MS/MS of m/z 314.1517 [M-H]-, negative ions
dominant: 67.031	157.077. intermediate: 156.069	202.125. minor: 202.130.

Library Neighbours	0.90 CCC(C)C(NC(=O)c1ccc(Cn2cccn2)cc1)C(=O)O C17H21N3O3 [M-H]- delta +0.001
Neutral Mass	315.1583
Candidate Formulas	C10H21N9OS (0.0 ppm), C17H21N3O3 (+2.2 ppm), C16H26ClNO3 (-3.6 ppm), C13H27ClFNO4 (-7.3 ppm); 34 CHNOPSFCl formulas within 10 ppm
Formula	C17H21N3O3
Fragments	202.125 C13H16NO-, 157.077 C10H9N2-, 67.031 C3H3N2-
Smiles	c1cc(Cn2ccnc2)ccc1C(=O)NC(CC(C)C)C(=O)O
Instrument	Bruker timsTOF Pro 2
Collision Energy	40 eV
Ccs	188.8
